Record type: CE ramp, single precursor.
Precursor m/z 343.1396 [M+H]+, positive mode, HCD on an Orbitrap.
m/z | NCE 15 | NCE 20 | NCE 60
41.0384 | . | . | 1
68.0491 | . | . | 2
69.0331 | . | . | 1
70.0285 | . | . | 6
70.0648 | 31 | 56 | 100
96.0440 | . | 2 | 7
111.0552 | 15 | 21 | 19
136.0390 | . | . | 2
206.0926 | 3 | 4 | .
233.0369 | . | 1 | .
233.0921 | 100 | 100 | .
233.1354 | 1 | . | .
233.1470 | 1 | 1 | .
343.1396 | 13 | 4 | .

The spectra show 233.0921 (C12H13N2O3+) as the strongest signal at low energy, with 70.0648 (C4H8N+) taking its place at high energy.
1. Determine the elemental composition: C17H18N4O4
2. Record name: N-(2H-1,3-benzodioxol-5-yl)-3-[(2-methylpyrimidin-4-yl)oxy]pyrrolidine-1-carboxamide
3. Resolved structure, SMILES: Cc1nccc(OC2CCN(C(=O)Nc3ccc4c(c3)OCO4)C2)n1
